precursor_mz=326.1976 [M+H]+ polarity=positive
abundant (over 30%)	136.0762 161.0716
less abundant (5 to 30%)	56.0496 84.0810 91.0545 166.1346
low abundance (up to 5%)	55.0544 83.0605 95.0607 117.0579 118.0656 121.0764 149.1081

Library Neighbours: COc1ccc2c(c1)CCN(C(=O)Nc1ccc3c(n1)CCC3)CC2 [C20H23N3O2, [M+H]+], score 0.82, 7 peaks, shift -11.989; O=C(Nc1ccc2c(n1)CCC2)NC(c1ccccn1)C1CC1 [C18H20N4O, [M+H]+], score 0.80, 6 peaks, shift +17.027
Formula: C18H23N5O
Fragments: 166.1346 C9H16N3+; 161.0716 C9H9N2O+; 95.0607 C5H7N2+; 84.0810 C5H10N+; 56.0496 C3H6N+
Diagnostic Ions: 84.0810 = tetrahydropyridinium (piperidine type)
Smiles: Cn1nccc1C1CCN(C(=O)Nc2ccc3c(n2)CCC3)CC1
Instrument: Orbitrap ID-X
Collision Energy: NCE 60
